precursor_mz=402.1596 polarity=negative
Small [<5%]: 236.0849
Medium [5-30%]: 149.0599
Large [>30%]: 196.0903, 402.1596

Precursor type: [M-H]-
Formulas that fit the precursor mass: C13H28Cl2FN7O2 (+0.8 ppm), C17H27FN3O5P (-0.9 ppm), C19H25N5O3S (-2.3 ppm), C15H28ClF2N3O5 (-4.2 ppm); 55 CHNOPSFCl formulas within 5 ppm
Deduce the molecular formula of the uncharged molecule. C19H25N5O3S
Deduce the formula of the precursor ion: C19H24N5O3S-
Structure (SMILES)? COc1ccc(C(=O)NNC(=O)CSc2nnc(C3CCCCC3)n2C)cc1
Instrument: Orbitrap ID-X
Collision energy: 20% (normalized)
